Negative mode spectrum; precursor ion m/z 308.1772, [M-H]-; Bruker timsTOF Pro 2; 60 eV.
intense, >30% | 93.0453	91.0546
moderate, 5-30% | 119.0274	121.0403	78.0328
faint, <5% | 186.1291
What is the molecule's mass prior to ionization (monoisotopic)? 309.1841
Formula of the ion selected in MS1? C19H22N3O-
Which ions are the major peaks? 186.1291 C13H16N-, 121.0403 C6H5N2O-, 93.0453 C5H5N2-, 91.0546 C7H7-
What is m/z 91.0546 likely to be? C7H7-
Proposed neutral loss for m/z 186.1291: C6H6N2O
Elemental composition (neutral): C19H23N3O
Compute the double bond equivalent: 10
Please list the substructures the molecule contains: urea, benzene ring, pyridine, piperidine
Give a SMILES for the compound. Cc1ccc(C2C(C)CCCN2C(=O)Nc2ccncc2)cc1
